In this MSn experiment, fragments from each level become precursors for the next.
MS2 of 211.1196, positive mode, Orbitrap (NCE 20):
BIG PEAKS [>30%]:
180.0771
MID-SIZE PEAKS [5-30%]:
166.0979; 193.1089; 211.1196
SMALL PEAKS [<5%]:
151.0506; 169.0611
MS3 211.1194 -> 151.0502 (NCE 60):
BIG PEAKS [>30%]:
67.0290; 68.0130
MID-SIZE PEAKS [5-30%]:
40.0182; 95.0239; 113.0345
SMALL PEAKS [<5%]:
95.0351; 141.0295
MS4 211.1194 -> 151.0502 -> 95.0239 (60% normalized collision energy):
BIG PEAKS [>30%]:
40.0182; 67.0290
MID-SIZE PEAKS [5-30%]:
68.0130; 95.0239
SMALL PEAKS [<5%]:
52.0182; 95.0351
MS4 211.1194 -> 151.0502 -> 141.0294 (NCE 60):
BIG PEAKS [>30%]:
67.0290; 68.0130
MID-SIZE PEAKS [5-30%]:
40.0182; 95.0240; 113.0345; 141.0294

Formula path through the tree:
C9H15N4O2+ -(C2H8N2)-> C7H7N2O2+ -(C3H4O)-> C4H3N2O+
Adduct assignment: [M+H]+
Elemental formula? C9H14N4O2
Molecule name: Etimizol
Give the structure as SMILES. CCn1cnc(C(=O)NC)c1C(=O)NC
